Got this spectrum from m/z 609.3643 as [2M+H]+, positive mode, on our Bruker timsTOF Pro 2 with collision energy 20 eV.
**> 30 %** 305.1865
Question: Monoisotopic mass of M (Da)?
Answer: 304.1787
Question: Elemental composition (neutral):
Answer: C17H24N2O3
Question: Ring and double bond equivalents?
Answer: 7
